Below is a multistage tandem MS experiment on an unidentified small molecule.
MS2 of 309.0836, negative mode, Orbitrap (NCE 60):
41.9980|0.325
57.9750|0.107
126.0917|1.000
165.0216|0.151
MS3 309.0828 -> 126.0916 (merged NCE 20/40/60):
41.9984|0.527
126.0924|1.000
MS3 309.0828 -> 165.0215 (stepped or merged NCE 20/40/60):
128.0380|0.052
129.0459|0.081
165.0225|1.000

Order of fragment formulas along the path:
C15H18ClN2OS- -(C8H6ClNS)-> C7H12NO-
Question: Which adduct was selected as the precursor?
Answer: [M-H]-
Question: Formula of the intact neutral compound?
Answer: C15H19ClN2OS
Question: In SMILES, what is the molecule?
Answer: Cc1ccc(NC(=S)NC(=O)C2CCCCC2)cc1Cl
